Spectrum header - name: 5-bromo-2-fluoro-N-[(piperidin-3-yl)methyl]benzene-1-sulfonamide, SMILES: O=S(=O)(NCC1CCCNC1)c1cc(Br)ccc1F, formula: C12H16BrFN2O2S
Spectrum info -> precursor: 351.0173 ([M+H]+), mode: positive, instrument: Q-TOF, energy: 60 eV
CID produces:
(68.0503 5.6)|(77.0385 3.9)|(79.0546 5.3)|(82.0658 33.6)|(84.0811 5.2)|(94.0212 9.1)|(96.0809 9.2)|(98.0968 24.8)|(170.9457 7.4)|(172.9397 100.0)|(200.9466 32.0)|(236.9037 5.0)
